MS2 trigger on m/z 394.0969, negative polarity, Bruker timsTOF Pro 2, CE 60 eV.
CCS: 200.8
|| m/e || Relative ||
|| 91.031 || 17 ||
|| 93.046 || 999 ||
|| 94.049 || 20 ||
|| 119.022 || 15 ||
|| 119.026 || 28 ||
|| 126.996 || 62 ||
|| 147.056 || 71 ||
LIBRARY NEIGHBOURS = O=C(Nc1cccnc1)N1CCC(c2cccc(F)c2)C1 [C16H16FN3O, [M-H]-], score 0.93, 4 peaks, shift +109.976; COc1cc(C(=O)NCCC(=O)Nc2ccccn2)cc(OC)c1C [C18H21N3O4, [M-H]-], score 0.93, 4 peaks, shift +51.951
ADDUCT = [M-H]-
FORMULA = C21H18ClN3O3
PRECURSOR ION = C21H17ClN3O3-
SMILES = O=C(CCNC(=O)c1ccc(Oc2cccc(Cl)c2)cc1)Nc1ccccn1
